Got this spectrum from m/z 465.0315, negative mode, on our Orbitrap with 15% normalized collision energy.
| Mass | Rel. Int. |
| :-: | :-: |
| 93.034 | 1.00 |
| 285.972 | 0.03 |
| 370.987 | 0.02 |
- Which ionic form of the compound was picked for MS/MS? [M-H]-
- Proposed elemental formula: C19H19IN2O4
- Does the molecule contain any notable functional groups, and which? amide; alcohol; carbamate; benzene ring; pyrrolidine
- SMILES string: c1(I)ccc(NC(=O)C2CC(O)CN2C(=O)Oc2ccccc2)c(C)c1
- Best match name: phenyl 4-hydroxy-2-[(4-iodo-2-methylphenyl)carbamoyl]pyrrolidine-1-carboxylate
